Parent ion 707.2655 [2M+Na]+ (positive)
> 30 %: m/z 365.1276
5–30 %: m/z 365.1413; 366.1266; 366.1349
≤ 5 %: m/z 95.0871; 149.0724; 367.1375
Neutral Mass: 342.1380
Formula: C19H19FN2O3
Fragments: 365.1276 C19H19FN2NaO3+
Rdbe: 11
Smiles: COC(=O)c1cc(C(=O)N(C)C(c2ccc(F)cc2)C2CC2)ccn1
Instrument: Bruker timsTOF Pro 2
Collision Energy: 60 eV
Ccs: 279.6
